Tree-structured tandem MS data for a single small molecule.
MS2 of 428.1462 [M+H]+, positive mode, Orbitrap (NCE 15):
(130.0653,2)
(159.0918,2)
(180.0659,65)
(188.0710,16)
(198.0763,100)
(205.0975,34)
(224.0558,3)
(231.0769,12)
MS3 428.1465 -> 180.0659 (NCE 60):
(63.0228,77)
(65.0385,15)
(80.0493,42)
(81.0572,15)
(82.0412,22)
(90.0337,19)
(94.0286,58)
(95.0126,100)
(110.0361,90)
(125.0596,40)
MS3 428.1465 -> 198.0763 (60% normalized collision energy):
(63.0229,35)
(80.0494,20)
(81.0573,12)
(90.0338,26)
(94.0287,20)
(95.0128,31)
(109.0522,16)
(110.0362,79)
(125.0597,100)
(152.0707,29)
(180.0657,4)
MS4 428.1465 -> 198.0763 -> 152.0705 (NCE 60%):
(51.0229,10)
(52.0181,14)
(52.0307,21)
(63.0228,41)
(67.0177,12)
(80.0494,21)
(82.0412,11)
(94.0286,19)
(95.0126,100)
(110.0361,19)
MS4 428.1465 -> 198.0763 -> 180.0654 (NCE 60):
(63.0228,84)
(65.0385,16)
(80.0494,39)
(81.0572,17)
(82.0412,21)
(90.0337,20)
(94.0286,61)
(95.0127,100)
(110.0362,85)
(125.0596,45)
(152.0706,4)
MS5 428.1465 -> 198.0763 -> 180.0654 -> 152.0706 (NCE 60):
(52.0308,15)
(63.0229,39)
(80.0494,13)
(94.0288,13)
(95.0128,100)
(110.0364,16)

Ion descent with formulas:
C21H22N3O7+ -(C12H12N2O4)-> C9H10NO3+
C21H22N3O7+ -(C12H10N2O3)-> C9H12NO4+ -(CH2O2)-> C8H10NO2+
C21H22N3O7+ -(C12H10N2O3)-> C9H12NO4+ -(H2O)-> C9H10NO3+ -(CO)-> C8H10NO2+
FORMULA	C21H21N3O7
SMILES	COc1cc(NC(=O)NC(Cc2c[nH]c3ccccc23)C(=O)O)c(C(=O)O)cc1OC
